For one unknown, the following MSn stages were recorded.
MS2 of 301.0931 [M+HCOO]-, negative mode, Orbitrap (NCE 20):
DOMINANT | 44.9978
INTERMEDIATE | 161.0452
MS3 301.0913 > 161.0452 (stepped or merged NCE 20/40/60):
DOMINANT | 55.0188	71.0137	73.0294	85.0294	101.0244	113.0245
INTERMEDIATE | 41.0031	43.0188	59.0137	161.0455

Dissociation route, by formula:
C13H17O8- -(C7H8O3)-> C6H9O5-
Molecular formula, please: C12H16O6. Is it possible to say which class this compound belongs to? Organic oxygen compounds > Organooxygen compounds > Carbohydrates and carbohydrate conjugates. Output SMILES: OCC1OC(Oc2ccccc2)C(O)C(O)C1O. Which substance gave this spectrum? Phenyl beta-D-glucopyranoside.
